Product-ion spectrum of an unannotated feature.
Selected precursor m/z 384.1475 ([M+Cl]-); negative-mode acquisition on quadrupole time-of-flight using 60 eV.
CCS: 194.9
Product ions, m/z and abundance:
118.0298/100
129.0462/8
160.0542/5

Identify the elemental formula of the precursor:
C21H23ClN3O2-
Peak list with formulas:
129.0462 C8H5N2-; 118.0298 C7H4NO-
Neutral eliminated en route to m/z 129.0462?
C13H18ClNO2
Q: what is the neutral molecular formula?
C21H23N3O2
What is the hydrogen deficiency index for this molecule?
12
Moieties:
amide; tertiary amine; nitrile; benzene ring; pyrrolidine
What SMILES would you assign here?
N#Cc1cccc(OCC(=O)NCc2cccc(CN3CCCC3)c2)c1
